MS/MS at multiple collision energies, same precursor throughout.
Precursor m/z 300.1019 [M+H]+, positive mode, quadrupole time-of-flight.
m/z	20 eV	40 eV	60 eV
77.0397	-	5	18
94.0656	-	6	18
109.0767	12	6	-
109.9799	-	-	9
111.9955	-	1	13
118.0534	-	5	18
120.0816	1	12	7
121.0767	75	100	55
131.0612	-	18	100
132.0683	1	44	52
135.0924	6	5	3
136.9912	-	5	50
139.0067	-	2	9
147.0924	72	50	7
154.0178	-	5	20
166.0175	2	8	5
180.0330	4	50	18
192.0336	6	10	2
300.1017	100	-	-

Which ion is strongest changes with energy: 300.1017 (C15H15ClN5+) at the low end, 131.0612 (C8H7N2+) at the high end.
Fragment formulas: 180.0330 C8H7ClN3+; 154.0178 C6H5ClN3+; 147.0924 C9H11N2+; 136.9912 C6H2ClN2+; 132.0683 C8H8N2+; 131.0612 C8H7N2+; 121.0767 C7H9N2+; 120.0816 C8H10N+
Molecular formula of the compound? C15H14ClN5
Best-matching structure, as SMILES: N#Cc1nc(N2CCCC(c3ccncn3)C2)ccc1Cl
Compound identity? 3-chloro-6-[3-(pyrimidin-4-yl)piperidin-1-yl]pyridine-2-carbonitrile
